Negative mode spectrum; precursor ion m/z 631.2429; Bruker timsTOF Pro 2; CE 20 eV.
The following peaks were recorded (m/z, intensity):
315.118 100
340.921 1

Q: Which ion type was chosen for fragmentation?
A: [2M-H]-
Q: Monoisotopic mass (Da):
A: 316.1245
Q: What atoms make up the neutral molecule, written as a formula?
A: C17H20N2O2S
Q: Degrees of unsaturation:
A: 9
